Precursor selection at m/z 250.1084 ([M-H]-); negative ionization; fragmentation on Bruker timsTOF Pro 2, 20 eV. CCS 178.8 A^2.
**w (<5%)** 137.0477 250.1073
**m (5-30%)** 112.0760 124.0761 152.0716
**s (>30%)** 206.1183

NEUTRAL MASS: 251.1158
FORMULA: C13H17NO4
FRAGMENTS: 206.1183 C12H16NO2-, 152.0716 C8H10NO2-, 124.0761 C7H10NO-, 112.0760 C6H10NO-
SMILES: N(C)(Cc1cc(C(=O)O)c(C)o1)C(=O)C1CC1C
